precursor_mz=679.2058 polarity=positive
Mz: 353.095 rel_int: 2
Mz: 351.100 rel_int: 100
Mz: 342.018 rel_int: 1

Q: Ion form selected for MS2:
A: [2M+Na]+
Q: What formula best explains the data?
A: C14H20N2O5S
Q: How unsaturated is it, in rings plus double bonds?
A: 6
Q: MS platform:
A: Bruker timsTOF Pro 2
Q: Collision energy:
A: 40 eV
Q: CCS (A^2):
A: 238.0
